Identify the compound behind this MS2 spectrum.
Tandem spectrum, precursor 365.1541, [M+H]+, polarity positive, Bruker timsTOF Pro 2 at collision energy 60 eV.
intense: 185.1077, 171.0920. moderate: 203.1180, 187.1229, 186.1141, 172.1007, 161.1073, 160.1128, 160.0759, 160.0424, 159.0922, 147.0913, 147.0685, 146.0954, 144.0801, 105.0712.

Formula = C18H24N2O4S
Smiles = CC(=O)N1CCc2cc(C(=O)N3CCC(C)(C)S(=O)(=O)CC3)ccc21
Name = 4-(1-acetyl-2,3-dihydro-1H-indole-5-carbonyl)-7,7-dimethyl-1lambda6,4-thiazepane-1,1-dione
